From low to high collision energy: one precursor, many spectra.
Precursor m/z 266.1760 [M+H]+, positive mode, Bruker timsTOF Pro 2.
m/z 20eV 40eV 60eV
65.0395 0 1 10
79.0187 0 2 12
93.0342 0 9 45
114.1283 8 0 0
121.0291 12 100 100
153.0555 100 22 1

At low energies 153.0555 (C8H9O3+) dominates the spectrum; 121.0291 (C7H5O2+) does so at high energies.
fragments	153.0555 C8H9O3+; 121.0291 C7H5O2+; 93.0342 C6H5O+; 79.0187 C5H3O+
formula	C15H23NO3
smiles	COC(=O)c1cc(CN(C)C2CCCCC2)oc1C
